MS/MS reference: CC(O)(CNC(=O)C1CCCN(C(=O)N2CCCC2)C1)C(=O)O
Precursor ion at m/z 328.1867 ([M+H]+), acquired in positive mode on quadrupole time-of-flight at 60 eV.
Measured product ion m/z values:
S over 30%: m/z 84.082 [C5H10N+], 94.066 [C6H8N+], 98.061 [C5H8NO+]
M 5 to 30%: m/z 70.065 [C4H8N+], 110.025 [C5H4NO2+], 112.077 [C6H10NO+], 138.094 [C8H12NO+], 166.088 [C9H12NO2+], 167.085
W up to 5%: m/z 81.035 [C5H5O+]
Collision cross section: 176.2
